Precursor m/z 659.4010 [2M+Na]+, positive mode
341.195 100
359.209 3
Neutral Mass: 318.2056
Formula: C17H26N4O2
Fragments: 341.195 C17H26N4NaO2+
Rdbe: 7
Instrument: Bruker timsTOF Pro 2
Collision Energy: 20 eV
Ccs: 266.3
